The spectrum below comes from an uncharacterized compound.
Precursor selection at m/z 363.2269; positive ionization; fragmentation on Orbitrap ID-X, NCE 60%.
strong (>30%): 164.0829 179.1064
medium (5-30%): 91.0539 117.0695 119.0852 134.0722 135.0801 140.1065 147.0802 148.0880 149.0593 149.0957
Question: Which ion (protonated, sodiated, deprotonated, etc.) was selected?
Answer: [M+H]+
Question: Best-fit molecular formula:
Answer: C20H30N2O4
Question: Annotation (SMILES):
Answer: COc1cc(C)c(C(C)NC(=O)CN2CCOC3(CCC3)C2)cc1OC
